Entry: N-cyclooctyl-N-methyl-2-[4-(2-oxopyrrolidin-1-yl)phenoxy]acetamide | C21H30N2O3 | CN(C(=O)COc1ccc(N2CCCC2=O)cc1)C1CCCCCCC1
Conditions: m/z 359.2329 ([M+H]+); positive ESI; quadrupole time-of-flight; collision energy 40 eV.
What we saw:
Big peaks [above 30% of base peak]: [177.0789 [C10H11NO2+], 190.0868 [C11H12NO2+], 176.0713 [C10H10NO2+], 122.0608 [C7H8NO+]]
Mid-size peaks [5-30%]: [162.0921 [C10H12NO+], 218.0816 [C12H12NO3+], 249.1231 [C13H17N2O3+], 69.0702 [C5H9+], 160.0761 [C10H10NO+]]
Small peaks [below 5%]: [74.0603 [C3H8NO+], 69.0337 [C4H5O+], 140.1440 [C9H18N+]]
CCS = 200.0
